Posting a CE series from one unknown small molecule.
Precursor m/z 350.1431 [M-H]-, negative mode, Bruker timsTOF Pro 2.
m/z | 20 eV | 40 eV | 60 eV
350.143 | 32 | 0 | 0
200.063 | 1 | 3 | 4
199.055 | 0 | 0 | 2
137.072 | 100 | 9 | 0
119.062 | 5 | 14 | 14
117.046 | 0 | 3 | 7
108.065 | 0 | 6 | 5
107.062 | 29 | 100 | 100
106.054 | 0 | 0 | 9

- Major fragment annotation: 137.072 C7H9N2O-; 119.062 C7H7N2-
- Provide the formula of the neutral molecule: C19H18FN5O
- Record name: 6-fluoro-4-({[(2R,3S)-2-(1H-imidazol-2-yl)oxolan-3-yl]methyl}amino)-8-methylquinoline-3-carbonitrile
- Structure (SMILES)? Cc1cc(F)cc2c(NCC3CCOC3c3ncc[nH]3)c(C#N)cnc12
